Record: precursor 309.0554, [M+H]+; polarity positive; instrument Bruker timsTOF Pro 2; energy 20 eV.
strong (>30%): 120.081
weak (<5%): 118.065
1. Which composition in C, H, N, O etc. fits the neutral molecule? C15H14Cl2N2O
2. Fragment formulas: 120.081 C8H10N+
3. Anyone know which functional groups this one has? amide; aniline nitrogen; benzene ring; aryl chloride
4. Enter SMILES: CC(Nc1ccccc1)C(=O)Nc1ccc(Cl)cc1Cl
